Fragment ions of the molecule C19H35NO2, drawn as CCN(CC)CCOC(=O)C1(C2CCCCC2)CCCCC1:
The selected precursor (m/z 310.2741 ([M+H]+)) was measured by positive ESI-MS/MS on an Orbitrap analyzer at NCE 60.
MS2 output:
m/z=55.054 | h=80 | ion=C4H7+
m/z=67.054 | h=40 | ion=C5H7+
m/z=81.070 | h=26 | ion=C6H9+
m/z=83.085 | h=100 | ion=C6H11+
m/z=95.085 | h=52 | ion=C7H11+
m/z=100.112 | h=27 | ion=C6H14N+
m/z=109.101 | h=63 | ion=C8H13+
m/z=155.107 | h=35 | ion=C9H15O2+
